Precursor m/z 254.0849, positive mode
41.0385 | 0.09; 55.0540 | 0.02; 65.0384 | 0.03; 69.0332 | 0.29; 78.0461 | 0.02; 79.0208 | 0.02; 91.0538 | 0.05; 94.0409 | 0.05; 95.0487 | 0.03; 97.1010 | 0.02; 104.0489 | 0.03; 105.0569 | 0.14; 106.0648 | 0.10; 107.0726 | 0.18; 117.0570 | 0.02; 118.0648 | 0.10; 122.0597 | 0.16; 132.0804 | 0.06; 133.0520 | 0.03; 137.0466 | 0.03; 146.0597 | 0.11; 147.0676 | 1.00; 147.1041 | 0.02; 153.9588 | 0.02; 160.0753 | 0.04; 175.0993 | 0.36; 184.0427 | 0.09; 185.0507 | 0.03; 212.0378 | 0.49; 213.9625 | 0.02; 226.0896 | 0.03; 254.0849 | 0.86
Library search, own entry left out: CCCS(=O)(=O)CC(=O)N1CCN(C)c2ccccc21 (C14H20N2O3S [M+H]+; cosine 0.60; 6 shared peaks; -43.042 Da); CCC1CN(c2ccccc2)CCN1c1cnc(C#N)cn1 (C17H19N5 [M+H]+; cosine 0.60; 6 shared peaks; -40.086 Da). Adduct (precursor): [M+H]+. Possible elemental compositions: C10H9F2N5O (+0.4 ppm), C12H15NO3S (+1.4 ppm), C10H17F2NS2 (+2.3 ppm), C9H16FNO4S (-3.1 ppm), C13H8FN5 (+4.9 ppm); 8 CHNOPSFCl formulas within 5 ppm. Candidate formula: C12H15NO3S. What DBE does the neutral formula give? 6. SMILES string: CN(C(=O)C1CC1)c1ccc(S(C)(=O)=O)cc1. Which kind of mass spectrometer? Orbitrap ID-X. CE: stepped or merged NCE 20/30/60.
